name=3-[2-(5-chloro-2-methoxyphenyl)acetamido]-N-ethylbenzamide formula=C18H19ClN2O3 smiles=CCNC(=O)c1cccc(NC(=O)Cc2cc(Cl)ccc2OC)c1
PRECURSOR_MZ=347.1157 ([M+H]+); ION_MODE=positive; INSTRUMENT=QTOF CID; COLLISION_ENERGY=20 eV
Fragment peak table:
# big peaks
165.1027 [C9H13N2O+] 302.0581 [C16H13ClNO3+] 347.1161 [C18H20ClN2O3+]
# mid-size peaks
155.0263 [C8H8ClO+]
# small peaks
94.0654 [C6H8N+]
